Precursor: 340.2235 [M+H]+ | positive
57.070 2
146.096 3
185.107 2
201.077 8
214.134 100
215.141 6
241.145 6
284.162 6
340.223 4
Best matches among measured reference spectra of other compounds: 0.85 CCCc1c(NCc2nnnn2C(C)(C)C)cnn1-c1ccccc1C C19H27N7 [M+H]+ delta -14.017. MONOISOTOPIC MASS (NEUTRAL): 339.2171. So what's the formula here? C18H25N7. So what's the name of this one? N-[(1-tert-butyl-1H-1,2,3,4-tetrazol-5-yl)methyl]-1-(2,5-dimethylphenyl)-5-methyl-1H-pyrazol-4-amine. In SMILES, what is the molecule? C(Nc1cnn(-c2cc(C)ccc2C)c1C)c1nnnn1C(C)(C)C. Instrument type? Orbitrap ID-X. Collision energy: NCE 30%.
